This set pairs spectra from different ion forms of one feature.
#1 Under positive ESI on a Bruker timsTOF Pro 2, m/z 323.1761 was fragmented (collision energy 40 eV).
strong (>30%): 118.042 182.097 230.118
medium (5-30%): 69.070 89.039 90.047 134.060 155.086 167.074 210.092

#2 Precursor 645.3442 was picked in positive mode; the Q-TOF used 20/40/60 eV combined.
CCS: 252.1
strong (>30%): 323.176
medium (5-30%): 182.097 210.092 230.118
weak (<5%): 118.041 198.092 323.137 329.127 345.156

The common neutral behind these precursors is 322.1688 from 323.1761 as [M+H]+; 322.1685 from 645.3442 as [2M+H]+.
formula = C20H22N2O2
fragments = from the [2M+H]+ precursor, 323.176 C20H23N2O2+; 230.118 C14H16NO2+; 210.092 C14H12NO+; 198.092 C13H12NO+; 182.097 C13H12N+
smiles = O=C(Nc1ccccc1)c1ccc(CNC(=O)C2CCCC2)cc1
